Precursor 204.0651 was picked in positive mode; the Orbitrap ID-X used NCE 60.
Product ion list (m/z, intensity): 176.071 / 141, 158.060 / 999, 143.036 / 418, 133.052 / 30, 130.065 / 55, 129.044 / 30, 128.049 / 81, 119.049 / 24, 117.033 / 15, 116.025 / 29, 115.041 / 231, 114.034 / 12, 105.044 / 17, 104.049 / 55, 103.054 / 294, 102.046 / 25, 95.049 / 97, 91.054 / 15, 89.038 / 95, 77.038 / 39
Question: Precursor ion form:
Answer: [M+H]+
Question: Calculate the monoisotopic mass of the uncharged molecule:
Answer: 203.0582
Question: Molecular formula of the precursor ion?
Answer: C11H10NO3+
Question: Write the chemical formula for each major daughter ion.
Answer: 176.071 C10H10NO2+; 158.060 C10H8NO+; 143.036 C9H5NO+; 130.065 C9H8N+; 128.049 C9H6N+; 115.041 C8H5N+; 77.038 C6H5+
Question: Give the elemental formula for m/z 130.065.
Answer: C9H8N+
Question: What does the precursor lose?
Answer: CO (carbon monoxide) to 176.071, CH2O2 (formic acid (or H2O + CO)) to 158.060
Question: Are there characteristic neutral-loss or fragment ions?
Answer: 77.038 = phenyl
Question: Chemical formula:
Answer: C11H9NO3
Question: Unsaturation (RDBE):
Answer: 8
Question: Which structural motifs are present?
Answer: carboxylic acid, methoxy, benzene ring, pyridine
Question: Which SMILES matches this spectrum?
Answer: O(C)c1ccc2nc(C(=O)O)ccc2c1
